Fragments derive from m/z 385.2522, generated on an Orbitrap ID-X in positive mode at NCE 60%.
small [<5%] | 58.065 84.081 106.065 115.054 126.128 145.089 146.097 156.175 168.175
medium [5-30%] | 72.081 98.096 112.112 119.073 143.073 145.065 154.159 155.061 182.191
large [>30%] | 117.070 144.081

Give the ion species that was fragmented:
[M+H]+
Formula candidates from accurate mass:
C20H36N2O3S (+0.7 ppm), C15H31F3N6O2 (-3.0 ppm), C21H29FN6 (+3.0 ppm), C22H37ClO3 (+4.7 ppm); 22 CHNOPSFCl formulas within 5 ppm
Formula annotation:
C20H36N2O3S
Ion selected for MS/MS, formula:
C20H37N2O3S+
Top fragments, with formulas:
154.159 C10H20N+, 144.081 C10H10N+, 117.070 C9H9+
Which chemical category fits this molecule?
Phenylbutylamines
Any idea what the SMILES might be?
CCCCCCCN(CC)CCCC(O)c1ccc(NS(C)(=O)=O)cc1
Title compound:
Ibutilide
